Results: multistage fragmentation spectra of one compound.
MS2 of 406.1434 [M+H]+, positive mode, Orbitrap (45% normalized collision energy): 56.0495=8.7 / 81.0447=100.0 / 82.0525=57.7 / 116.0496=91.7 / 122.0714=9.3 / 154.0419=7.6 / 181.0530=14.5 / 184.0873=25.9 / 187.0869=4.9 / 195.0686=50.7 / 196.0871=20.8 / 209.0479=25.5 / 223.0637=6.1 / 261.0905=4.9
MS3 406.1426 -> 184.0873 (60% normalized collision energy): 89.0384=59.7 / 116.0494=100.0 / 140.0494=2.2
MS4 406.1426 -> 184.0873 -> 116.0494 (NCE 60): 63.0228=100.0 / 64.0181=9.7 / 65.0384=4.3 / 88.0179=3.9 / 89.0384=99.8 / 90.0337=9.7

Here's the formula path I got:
C22H21ClN5O+ -(C11H11ClN2O)-> C11H10N3+ -(C3H4N2)-> C8H6N+
1. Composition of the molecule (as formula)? C22H20ClN5O
2. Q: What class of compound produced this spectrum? Diazinanes / Piperazines
3. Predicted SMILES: N#Cc1ccc(Cn2cncc2CN2CCN(c3cccc(Cl)c3)C(=O)C2)cc1
